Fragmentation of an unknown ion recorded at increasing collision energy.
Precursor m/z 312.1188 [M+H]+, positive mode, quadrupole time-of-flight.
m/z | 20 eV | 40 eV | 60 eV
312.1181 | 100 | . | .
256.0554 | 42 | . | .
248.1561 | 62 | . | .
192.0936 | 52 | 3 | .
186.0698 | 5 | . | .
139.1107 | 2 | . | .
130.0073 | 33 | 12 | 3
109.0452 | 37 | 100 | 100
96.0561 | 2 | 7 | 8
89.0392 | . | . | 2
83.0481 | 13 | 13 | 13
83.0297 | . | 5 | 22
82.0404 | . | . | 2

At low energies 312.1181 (C14H19FN3O2S+) dominates the spectrum; 109.0452 (C7H6F+) does so at high energies.
Formula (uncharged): C14H18FN3O2S
Enter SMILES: CC(C)Cn1nccc1NS(=O)(=O)Cc1cccc(F)c1
